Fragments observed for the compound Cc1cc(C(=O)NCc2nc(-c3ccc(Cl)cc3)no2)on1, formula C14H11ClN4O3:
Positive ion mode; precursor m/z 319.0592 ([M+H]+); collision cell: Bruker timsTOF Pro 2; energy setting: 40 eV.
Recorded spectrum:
strong (>30%): 110.025 [C5H4NO2+]
medium (5-30%): 82.029 [C4H4NO+] 111.001 [C6H4Cl+] 139.051 [C6H7N2O2+] 153.022 [C7H6ClN2+]
CCS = 174.3
